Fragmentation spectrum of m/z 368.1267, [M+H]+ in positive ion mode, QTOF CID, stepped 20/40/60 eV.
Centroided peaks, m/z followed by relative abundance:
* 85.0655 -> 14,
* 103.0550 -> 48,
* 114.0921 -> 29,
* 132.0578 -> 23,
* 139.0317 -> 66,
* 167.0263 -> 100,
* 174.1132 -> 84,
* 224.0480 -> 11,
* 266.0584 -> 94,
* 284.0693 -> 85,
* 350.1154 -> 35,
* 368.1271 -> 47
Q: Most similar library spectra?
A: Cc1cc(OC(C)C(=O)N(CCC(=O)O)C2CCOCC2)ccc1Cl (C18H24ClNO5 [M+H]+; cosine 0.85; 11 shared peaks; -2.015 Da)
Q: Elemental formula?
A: C18H22ClNO5
Q: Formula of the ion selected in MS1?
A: C18H23ClNO5+
Q: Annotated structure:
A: C(CN(C(=O)C1COc2ccc(Cl)cc2C1)C1CCOCC1)C(=O)O
Q: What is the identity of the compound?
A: 3-[1-(6-chloro-3,4-dihydro-2H-1-benzopyran-3-yl)-N-(oxan-4-yl)formamido]propanoic acid
